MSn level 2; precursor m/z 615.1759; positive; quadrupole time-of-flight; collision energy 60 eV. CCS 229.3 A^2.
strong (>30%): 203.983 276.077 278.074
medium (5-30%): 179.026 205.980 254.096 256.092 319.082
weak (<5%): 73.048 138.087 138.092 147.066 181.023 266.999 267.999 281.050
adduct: [2M+Na]+
formula: C14H17ClN2O3
smiles: COCCN1C(=O)NC2CC1(C)Oc1c(Cl)cccc12
